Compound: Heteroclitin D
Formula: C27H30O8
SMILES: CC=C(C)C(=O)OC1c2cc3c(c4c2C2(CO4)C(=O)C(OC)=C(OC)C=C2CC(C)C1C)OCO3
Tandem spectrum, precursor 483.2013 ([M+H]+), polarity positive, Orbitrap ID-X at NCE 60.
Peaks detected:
59.049 [0.26] "C3H7O+"
75.044 [0.29]
91.054 [0.24] "C7H7+"
151.075 [1.00] "C9H11O2+"
175.039 [0.22] "C10H7O3+"
179.071 [0.32] "C10H11O3+"
233.097 [0.26]
251.071 [0.20] "C16H11O3+"
263.071 [0.19] "C17H11O3+"
265.087 [0.28] "C17H13O3+"
266.059 [0.19] "C16H10O4+"
267.103 [0.43] "C17H15O3+"
281.119 [0.34] "C18H17O3+"
291.103 [0.21] "C19H15O3+"
293.083 [0.27] "C18H13O4+"
309.114 [0.19] "C19H17O4+"
